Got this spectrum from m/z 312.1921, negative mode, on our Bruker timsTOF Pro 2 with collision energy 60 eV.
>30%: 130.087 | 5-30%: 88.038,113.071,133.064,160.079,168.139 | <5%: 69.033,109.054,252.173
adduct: [M-H]-
neutral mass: 313.2002
precursor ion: C15H26N3O4-
fragments: 168.139 C10H18NO-; 130.087 C6H12NO2-; 113.071 C5H9N2O-
formula: C15H27N3O4
rdbe: 4
groups: carboxylic acid, amide, urea, piperidine
smiles: CN(C)C(=O)N1CCCC(C(=O)NC(C(=O)O)C(C)(C)C)C1
